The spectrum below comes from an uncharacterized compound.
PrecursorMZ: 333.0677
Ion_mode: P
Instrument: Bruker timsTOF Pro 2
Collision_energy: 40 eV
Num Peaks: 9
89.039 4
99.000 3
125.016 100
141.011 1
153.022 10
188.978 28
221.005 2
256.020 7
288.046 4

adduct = [M+H]+
neutral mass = 332.0598
precursor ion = C13H18ClN2O4S+
fragments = 288.046 C12H15ClNO3S+, 256.020 C11H11ClNO2S+, 188.978 C7H6ClO2S+, 125.016 C7H6Cl+, 89.039 C7H5+
neutral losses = CH3NO (formamide (or NH3 + CO)) to 288.046
diagnostic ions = 125.016 = chlorobenzyl
formula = C13H17ClN2O4S
rdbe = 6
groups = amide, methoxy, sulfonamide, benzene ring, pyrrolidine, aryl chloride
name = (2S,4S)-1-(2-chloro-3-methylbenzenesulfonyl)-4-methoxypyrrolidine-2-carboxamide
smiles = COC1CC(C(N)=O)N(S(=O)(=O)c2cccc(C)c2Cl)C1
